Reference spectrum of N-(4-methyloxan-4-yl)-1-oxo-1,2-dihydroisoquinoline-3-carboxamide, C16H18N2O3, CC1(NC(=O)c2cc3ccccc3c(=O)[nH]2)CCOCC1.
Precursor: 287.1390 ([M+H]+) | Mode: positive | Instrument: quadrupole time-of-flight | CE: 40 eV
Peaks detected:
# Mass|abundance|ion
81.070|21|C6H9+
89.039|62|
117.034|33|
144.045|1000|C9H6NO+
162.056|105|
172.040|304|C10H6NO2+
CCS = 165.8
